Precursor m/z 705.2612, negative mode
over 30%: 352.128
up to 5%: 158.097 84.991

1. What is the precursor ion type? [2M-H]-
2. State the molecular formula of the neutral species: C17H18F3N3O2
3. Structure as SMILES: Cc1c[nH]nc1C(=O)NCC1(c2cccc(OC(F)(F)F)c2)CCC1
4. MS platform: Bruker timsTOF Pro 2
5. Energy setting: 40 eV
6. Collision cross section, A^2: 255.1
